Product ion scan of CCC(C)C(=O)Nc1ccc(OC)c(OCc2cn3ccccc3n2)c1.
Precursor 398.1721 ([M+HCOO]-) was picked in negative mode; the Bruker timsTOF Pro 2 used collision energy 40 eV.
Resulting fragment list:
strong (>30%): 206.0819
medium (5-30%): 149.0118 164.0351 221.1061 280.0728
weak (<5%): 337.1426
Collision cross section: 269.5
